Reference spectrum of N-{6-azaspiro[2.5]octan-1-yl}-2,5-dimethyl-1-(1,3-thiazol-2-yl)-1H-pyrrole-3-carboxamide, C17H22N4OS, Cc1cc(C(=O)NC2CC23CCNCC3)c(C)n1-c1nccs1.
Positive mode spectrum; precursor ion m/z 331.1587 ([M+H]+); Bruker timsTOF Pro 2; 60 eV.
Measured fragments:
(125.0175 14%)
(131.0612 7%) = C8H7N2+
(133.0769 26%) = C8H9N2+
(136.0222 21%)
(144.0689 11%) = C9H8N2+
(150.0380 33%)
(162.0254 13%) = C8H6N2S+
(164.0173 18%)
(176.0409 10%) = C9H8N2S+
(177.0490 68%) = C9H9N2S+
(205.0438 100%) = C10H9N2OS+
Collision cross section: 184.4
